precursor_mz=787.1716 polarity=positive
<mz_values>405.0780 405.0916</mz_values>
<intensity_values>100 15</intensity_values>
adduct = [2M+Na]+
neutral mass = 382.0922
formula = C19H18N4OS2
instrument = Bruker timsTOF Pro 2
collision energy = 60 eV
ccs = 278.2
